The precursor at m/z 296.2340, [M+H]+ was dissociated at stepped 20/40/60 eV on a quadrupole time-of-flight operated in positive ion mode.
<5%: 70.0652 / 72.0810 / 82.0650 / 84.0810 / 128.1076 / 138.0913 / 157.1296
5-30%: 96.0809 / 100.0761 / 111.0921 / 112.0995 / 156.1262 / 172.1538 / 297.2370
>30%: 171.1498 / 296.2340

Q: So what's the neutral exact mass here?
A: 295.2260
Q: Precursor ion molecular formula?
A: C16H30N3O2+
Q: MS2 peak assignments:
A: 171.1498 C9H19N2O+, 156.1262 C8H16N2O+, 111.0921 C6H11N2+
Q: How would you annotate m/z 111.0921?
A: C6H11N2+
Q: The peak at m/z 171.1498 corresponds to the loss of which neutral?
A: C7H11NO
Q: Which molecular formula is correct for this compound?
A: C16H29N3O2
Q: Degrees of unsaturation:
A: 4
Q: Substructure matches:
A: alcohol; tertiary amine; piperazine
Q: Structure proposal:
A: CC(O)CN1CCN(Cc2ncc(C(C)(C)C)o2)CC1C
Q: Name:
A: 1-{4-[(5-tert-butyl-1,3-oxazol-2-yl)methyl]-2-methylpiperazin-1-yl}propan-2-ol
